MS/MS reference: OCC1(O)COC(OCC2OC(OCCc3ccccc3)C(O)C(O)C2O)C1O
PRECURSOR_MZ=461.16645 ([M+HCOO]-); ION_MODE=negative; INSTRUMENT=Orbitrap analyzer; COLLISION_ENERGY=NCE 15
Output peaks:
Faint, below 5% | 131.03444 [C5H7O4-] / 191.05487 [C7H11O6-] / 251.07524 [C9H15O8-] / 311.09647 [C11H19O10-]
Moderate, 5-30% | 89.02389 [C3H5O3-] / 101.02387 [C4H5O3-] / 149.04485 [C5H9O5-]
Intense, above 30% of base peak | 415.15854 [C19H27O10-]
